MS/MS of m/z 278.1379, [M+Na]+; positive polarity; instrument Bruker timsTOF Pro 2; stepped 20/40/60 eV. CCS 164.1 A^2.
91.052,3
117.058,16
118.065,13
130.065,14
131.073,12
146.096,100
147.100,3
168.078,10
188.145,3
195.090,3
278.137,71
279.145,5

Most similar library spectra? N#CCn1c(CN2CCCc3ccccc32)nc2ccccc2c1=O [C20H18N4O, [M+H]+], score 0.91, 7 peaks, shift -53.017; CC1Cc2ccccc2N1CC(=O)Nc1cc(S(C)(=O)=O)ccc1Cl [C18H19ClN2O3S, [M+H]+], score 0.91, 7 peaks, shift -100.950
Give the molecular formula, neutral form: C14H17N5
Fragment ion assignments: 146.096 C10H12N+; 131.073 C9H9N+; 130.065 C9H8N+; 118.065 C8H8N+; 117.058 C8H7N+
Rings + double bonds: 9
Known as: 1-[(1-cyclopropyl-1H-1,2,3,4-tetrazol-5-yl)methyl]-2-methyl-2,3-dihydro-1H-indole
Give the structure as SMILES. CC1Cc2ccccc2N1Cc1nnnn1C1CC1
